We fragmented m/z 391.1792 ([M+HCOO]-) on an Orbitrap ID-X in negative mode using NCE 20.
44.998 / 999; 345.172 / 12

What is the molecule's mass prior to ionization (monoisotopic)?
346.1805
Possible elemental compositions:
C10H25ClF2N8O (+0.6 ppm), C18H23FN4O2 (+1.4 ppm), C15H24F2N4O3 (-1.9 ppm); 19 CHNOPSFCl formulas within 5 ppm
Neutral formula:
C18H23FN4O2
What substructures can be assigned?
lactam, urea, benzene ring, indole, piperazine, aryl fluoride
SMILES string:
CC1CN(C(=O)NCCc2cn(C)c3cc(F)ccc23)CC(=O)N1C
